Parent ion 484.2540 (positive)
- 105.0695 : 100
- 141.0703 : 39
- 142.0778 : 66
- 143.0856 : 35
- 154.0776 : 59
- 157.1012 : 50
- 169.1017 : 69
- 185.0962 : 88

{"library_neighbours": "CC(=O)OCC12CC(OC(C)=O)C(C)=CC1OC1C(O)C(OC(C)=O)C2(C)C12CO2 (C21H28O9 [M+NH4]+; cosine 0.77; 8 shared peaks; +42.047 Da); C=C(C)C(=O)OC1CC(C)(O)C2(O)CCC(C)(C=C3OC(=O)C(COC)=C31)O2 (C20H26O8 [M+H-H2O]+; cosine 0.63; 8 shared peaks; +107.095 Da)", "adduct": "[M+NH4]+", "formula": "C24H34O9", "class": "Sesquiterpenoids", "smiles": "CC(=O)OCC12CC(OC(=O)CC(C)C)C(C)=CC1OC1C(O)C(OC(C)=O)C2(C)C12CO2", "name": "T-2 TOXIN", "main_genus": "Fusarium", "instrument": "Orbitrap ID-X", "collision_energy": "NCE 60"}
